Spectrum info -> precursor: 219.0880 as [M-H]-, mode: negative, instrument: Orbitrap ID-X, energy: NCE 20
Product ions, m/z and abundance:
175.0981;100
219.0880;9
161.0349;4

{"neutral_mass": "220.0960", "candidate_formulas": "C5H13ClN8 (+0.5 ppm), C5H12F4N4O (+2.5 ppm), C9H16O6 (+2.7 ppm), C10H12N4O2 (-3.4 ppm); 5 CHNOPSFCl formulas within 5 ppm", "formula": "C10H12N4O2", "fragments": "175.0981 C9H11N4-, 161.0349 C8H5N2O2-", "neutral_losses": "CO2 (carbon dioxide) to 175.0981", "smiles": "CN(C)c1ncnc2c1cc(C(=O)O)n2C"}
